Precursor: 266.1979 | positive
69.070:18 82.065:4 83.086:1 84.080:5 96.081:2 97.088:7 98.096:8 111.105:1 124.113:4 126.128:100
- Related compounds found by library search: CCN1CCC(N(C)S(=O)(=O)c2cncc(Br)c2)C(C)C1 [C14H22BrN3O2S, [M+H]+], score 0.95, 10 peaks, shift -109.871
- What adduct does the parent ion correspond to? [M+H]+
- Which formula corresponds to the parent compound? C13H23N5O
- Structure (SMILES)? CCN1CCC(N(C)C(=O)Nc2cn[nH]c2)C(C)C1
- Known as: 1-(1-ethyl-3-methylpiperidin-4-yl)-1-methyl-3-(1H-pyrazol-4-yl)urea
- Instrument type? Bruker timsTOF Pro 2
- Collision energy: 40 eV
- CCS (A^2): 164.1
